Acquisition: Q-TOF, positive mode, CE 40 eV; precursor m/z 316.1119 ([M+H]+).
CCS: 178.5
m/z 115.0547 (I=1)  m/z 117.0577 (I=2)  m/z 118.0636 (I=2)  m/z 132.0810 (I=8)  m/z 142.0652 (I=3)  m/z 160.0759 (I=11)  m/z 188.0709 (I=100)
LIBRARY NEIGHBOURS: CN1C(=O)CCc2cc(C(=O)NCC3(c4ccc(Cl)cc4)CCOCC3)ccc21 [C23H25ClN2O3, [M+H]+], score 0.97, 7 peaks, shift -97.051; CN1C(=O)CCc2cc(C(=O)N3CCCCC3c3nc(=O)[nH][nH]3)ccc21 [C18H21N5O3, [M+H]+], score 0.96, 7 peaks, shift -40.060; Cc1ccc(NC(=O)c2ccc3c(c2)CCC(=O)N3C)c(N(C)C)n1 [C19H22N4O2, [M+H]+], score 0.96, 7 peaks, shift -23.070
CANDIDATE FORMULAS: C11H20F3N3S2 (-1.4 ppm), C16H17N3O2S (+1.5 ppm), C9H20ClFN5O2P (+6.0 ppm); 47 CHNOPSFCl formulas within 10 ppm
FORMULA: C16H17N3O2S
FRAGMENTS: 188.0709 C11H10NO2+, 160.0759 C10H10NO+, 132.0810 C9H10N+
GROUPS: amide, lactam, benzene ring, thiazole
SMILES: c12ccc(C(=O)N(C)Cc3nccs3)cc1CCC(=O)N2C
